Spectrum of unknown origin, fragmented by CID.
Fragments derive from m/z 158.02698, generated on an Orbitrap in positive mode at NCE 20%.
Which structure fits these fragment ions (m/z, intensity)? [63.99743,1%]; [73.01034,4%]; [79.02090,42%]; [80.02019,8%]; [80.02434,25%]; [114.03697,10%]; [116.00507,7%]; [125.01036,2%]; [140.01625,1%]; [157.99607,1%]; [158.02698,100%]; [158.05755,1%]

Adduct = [M+H]+
Formula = C6H7NO2S
Smiles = Cc1nc(C)c(C(=O)O)s1
